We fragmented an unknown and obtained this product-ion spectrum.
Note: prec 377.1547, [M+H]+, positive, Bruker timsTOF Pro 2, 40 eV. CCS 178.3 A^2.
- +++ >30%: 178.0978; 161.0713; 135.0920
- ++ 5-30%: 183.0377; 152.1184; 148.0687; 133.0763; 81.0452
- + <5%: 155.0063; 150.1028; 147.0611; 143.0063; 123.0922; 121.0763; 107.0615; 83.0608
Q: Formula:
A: C19H22ClFN4O
Q: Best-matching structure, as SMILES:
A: O=C(NCC1(c2ccc(F)cc2Cl)CC1)N1CCCC(c2ccn[nH]2)C1
